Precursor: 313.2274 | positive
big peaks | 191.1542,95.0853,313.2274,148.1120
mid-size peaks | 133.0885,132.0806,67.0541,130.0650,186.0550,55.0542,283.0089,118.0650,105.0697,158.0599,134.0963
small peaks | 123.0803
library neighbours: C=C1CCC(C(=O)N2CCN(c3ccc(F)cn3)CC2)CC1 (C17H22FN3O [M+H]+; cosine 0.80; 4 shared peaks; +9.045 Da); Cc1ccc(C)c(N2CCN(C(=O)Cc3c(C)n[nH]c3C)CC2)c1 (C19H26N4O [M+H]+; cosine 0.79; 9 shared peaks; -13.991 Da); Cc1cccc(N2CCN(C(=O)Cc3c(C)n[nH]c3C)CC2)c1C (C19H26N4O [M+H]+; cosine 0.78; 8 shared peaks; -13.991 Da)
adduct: [M+H]+
neutral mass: 312.2202
candidate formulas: C20H28N2O (-0.1 ppm), C10H26F2N8O (+1.2 ppm), C17H29FN2O2 (-3.8 ppm), C15H28F4N2 (+4.0 ppm), C13H25FN8 (+4.8 ppm); 6 CHNOPSFCl formulas within 5 ppm
formula: C20H28N2O
fragments: 191.1542 C12H19N2+, 148.1120 C10H14N+, 133.0885 C9H11N+, 132.0806 C9H10N+, 130.0650 C9H8N+, 95.0853 C7H11+, 67.0541 C5H7+, 55.0542 C4H7+
smiles: Cc1cccc(N2CCN(C(=O)C3CC4CCC3C4)CC2)c1C
name: 1-(bicyclo[2.2.1]hept-2-ylcarbonyl)-4-(2,3-dimethylphenyl)piperazine
instrument: Orbitrap ID-X, MSn scans merged into one pseudo-MS2
collision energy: NCE 20/30/40/60 merged
